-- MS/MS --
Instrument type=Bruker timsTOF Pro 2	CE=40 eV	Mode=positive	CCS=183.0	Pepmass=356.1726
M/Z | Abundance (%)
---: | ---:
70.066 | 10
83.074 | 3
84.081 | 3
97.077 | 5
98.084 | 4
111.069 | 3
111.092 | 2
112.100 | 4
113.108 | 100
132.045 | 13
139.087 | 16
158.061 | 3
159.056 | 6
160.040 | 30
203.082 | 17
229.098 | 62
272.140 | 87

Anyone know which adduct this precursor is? [M+H]+. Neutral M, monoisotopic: 355.1644. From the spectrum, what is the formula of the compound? C18H21N5O3. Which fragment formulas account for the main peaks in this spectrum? 272.140 C15H18N3O2+, 229.098 C13H13N2O2+, 203.082 C11H11N2O2+, 160.040 C9H6NO2+, 113.108 C6H13N2+. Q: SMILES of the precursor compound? O=C(Cc1noc2ccccc12)N1CCN(C(C)c2nc(C)no2)CC1.
